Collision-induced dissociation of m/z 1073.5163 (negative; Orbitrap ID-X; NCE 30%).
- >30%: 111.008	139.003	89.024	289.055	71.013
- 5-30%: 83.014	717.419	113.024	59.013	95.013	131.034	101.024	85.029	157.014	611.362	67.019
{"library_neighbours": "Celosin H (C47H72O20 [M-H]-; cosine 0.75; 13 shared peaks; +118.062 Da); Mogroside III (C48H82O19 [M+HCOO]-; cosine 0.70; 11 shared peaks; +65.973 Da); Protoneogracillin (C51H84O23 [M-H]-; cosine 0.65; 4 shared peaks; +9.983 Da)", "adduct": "[M-H]-", "neutral_mass": "1074.5247", "formula": "C52H82O23", "precursor_ion": "C52H81O23-", "fragments": "717.419 C40H61O11-; 111.008 C5H3O3-; 89.024 C3H5O3-; 83.014 C4H3O2-; 71.013 C3H3O2-", "class": "Prenol lipids / Terpene glycosides", "groups": "carboxylic acid; ester; alcohol; glycoside", "smiles": "CC1(C)CCC2(C(=O)OC3OC(CO)C(O)C(O)C3O)C(O)CC3(C)C(=CCC4C5(C)CCC(OC6OC(C(=O)O)C(OC7OCC(O)C(O)C7O)C(OC7OCC(O)(CO)C7O)C6O)C(C)(C)C5CCC43C)C2C1"}
